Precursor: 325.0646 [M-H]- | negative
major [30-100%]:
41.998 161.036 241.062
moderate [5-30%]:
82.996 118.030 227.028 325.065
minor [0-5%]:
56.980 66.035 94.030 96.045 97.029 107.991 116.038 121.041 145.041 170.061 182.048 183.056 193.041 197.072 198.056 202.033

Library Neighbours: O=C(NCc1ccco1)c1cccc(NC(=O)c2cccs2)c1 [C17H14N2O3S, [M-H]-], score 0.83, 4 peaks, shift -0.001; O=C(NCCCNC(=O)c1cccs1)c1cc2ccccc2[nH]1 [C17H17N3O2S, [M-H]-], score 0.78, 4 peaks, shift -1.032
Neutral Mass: 326.0725
Formula: C17H14N2O3S
Fragments: 241.062 C13H9N2O3-; 161.036 C8H5N2O2-; 41.998 CNO-
Groups: amide; benzene ring; furan; thiophene
Name: N-(2-{[(2-furylmethyl)amino]carbonyl}phenyl)-2-thiophenecarboxamide
Smiles: N(Cc1ccco1)C(=O)c1ccccc1NC(=O)c1cccs1
Instrument: Orbitrap ID-X, MSn scans merged into one pseudo-MS2
Collision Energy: NCE 20/30/40/60 merged
